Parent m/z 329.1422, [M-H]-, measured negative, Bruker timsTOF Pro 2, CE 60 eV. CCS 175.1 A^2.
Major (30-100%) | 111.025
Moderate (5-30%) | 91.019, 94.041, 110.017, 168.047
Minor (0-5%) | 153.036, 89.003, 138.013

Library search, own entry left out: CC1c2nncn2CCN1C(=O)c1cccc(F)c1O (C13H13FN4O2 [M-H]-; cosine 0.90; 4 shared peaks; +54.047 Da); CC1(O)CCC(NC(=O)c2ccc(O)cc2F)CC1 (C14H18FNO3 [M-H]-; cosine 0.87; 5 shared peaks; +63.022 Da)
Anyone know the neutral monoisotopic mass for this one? 330.1492
Predicted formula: C17H19FN4O2
Major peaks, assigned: 168.047 C8H7FNO2-; 111.025 C6H4FO-; 94.041 C4H4N3-; 91.019 C6H3O-
Molecular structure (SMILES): CN(C(=O)c1cc(F)ccc1O)C1CCCN(c2cccnn2)C1
Exam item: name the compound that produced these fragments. 5-fluoro-2-hydroxy-N-methyl-N-[1-(pyridazin-3-yl)piperidin-3-yl]benzamide
